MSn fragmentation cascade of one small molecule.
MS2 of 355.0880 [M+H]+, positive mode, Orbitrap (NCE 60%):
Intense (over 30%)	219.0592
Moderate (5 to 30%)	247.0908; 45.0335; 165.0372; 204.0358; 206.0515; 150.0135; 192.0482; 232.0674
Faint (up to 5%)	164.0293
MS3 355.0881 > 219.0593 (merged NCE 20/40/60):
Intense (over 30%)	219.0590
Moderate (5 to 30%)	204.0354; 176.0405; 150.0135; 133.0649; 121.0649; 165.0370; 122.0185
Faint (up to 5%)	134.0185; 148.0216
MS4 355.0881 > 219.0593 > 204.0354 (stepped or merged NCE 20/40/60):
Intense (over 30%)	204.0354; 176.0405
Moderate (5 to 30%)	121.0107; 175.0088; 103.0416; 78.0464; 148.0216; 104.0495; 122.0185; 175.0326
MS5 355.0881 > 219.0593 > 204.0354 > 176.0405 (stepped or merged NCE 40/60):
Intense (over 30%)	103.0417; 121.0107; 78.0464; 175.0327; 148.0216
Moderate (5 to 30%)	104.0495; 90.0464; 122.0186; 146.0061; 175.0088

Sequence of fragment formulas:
C16H20ClN2O3S+ -(C5H9ClO2)-> C11H11N2OS+ -(CH3)-> C10H8N2OS+ -(CO)-> C9H8N2S+
Identify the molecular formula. C16H19ClN2O3S. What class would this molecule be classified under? Phenol ethers / Anisoles. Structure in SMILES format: COCCCN(C(=O)CCl)c1nc(-c2ccc(OC)cc2)cs1.
